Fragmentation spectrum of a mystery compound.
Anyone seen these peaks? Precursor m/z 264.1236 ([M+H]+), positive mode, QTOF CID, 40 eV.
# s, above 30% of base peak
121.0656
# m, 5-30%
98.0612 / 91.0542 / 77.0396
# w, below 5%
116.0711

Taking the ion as [M+H]+, the neutral mass is 264.1236 - 1.0073 = 263.1163 Da.
Exam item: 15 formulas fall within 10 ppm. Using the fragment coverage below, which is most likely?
C7H17N7O2S -0.5 ppm, 100%
C14H17NO4 +2.1 ppm, 100%
C8H18N5O3P +6.1 ppm, 100%
C12H14FN5O -7.3 ppm, 100%
Candidate C14H17NO4 preferred (+2.1 ppm, RDBE 7); candidates such as C7H17N7O2S achieve the same coverage only with more heteroatom kinds.
Interpreting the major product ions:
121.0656 C8H9O+, loss of C6H9NO3; methoxybenzyl
116.0711 C5H10NO2+, loss of C9H8O2
98.0612 C5H8NO+, loss of C9H10O3
91.0542 C7H7+, loss of C7H11NO4; benzyl/tropylium
77.0396 C6H5+, loss of C8H13NO4; phenyl
Fragment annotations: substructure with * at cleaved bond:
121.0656 *Cc1ccc(OC)cc1
116.0711 *N1CCC(C(=O)O)C1
91.0542 *Cc1ccc(*)cc1
77.0396 *c1ccc(*)cc1
These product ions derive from COc1ccc(CC(=O)N2CCC(C(=O)O)C2)cc1, molecular formula C14H17NO4.
